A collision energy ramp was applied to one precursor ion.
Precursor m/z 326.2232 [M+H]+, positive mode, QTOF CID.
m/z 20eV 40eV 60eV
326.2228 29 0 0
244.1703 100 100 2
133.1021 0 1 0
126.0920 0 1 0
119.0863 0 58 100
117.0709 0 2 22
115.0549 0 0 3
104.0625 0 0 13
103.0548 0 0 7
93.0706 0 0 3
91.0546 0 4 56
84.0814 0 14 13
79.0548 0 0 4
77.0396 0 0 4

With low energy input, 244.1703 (C16H22NO+) is the prominent product ion; with high energy input, 119.0863 (C9H11+) is.
Write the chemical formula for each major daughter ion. 244.1703 C16H22NO+, 119.0863 C9H11+, 117.0709 C9H9+, 104.0625 C8H8+, 91.0546 C7H7+, 84.0814 C5H10N+
Which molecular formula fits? C20H27N3O
What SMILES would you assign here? CCc1ccc(CCC(=O)N2CCCC2Cn2ccnc2C)cc1
